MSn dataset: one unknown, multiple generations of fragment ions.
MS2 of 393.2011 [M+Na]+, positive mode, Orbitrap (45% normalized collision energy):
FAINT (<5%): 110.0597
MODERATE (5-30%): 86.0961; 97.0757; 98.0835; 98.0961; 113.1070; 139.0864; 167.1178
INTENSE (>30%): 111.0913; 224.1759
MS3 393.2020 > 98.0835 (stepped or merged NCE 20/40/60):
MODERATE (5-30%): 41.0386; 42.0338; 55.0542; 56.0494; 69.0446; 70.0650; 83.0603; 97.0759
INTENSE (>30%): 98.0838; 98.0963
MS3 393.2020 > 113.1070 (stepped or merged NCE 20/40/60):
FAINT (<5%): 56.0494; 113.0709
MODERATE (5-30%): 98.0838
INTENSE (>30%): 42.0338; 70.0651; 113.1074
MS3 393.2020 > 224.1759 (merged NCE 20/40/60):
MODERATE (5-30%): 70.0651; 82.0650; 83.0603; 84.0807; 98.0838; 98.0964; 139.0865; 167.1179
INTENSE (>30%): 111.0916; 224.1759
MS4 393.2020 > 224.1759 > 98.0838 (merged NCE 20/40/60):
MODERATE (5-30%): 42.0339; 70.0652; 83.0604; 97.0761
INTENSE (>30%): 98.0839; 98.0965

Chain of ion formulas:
C19H26N6NaO2+ -(C14H16N4NaO2)-> C5H10N2+
C19H26N6NaO2+ -(C13H13N4NaO2)-> C6H13N2+
C19H26N6NaO2+ -(C7H4N3NaO)-> C12H22N3O+ -(C7H12NO)-> C5H10N2+
formula	C19H26N6O2
smiles	O=C(CN1CCN(Cc2nc(-c3ccccn3)no2)CC1)N1CCCCC1
